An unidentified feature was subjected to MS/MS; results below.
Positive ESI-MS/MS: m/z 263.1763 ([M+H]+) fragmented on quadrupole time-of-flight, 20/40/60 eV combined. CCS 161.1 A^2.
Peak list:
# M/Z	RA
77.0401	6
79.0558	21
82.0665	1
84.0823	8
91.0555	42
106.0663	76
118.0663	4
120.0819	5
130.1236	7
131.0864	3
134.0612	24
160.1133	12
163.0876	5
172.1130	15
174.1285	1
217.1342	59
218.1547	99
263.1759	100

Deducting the [M+H]+ adduct from the precursor gives 263.1763 - 1.0073 = 262.1690 Da.
Note: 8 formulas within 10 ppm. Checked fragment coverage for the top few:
C12H23FN2O3 -0.9 ppm, 47%
C15H22N2O2 +3.4 ppm, 100%
C10H23ClN6 +6.7 ppm, 25%
C8H19FN8O +9.3 ppm, 72%
Since C15H22N2O2 explains more fragment intensity than any rival, it was chosen (+3.4 ppm, RDBE 6).
What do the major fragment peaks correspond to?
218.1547 C14H20NO+, loss of formamide (or NH3 + CO) (CH3NO)
217.1342 C13H17N2O+, loss of ethanol (C2H6O)
172.1130 C12H14N+, loss of C3H9NO2
160.1133 C11H14N+, loss of C4H9NO2
134.0612 C8H8NO+, loss of C7H15NO
106.0663 C7H8N+, loss of C8H15NO2
91.0555 C7H7+, loss of C8H16N2O2; benzyl/tropylium
84.0823 C5H10N+, loss of C10H13NO2; tetrahydropyridinium (piperidine type)
79.0558 C6H7+, loss of C9H16N2O2
Fragment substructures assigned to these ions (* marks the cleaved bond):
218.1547 *C(c1ccccc1)N1CCC(OCC)CC1
217.1342 *C1CCN(C(C(N)=O)c2ccccc2)CC1
172.1130 *C1CCN(C(*)c2ccccc2)CC1
134.0612 *C(C(N)=O)c1ccccc1
The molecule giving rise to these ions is CCOC1CCN(C(C(N)=O)c2ccccc2)CC1 (C15H22N2O2).
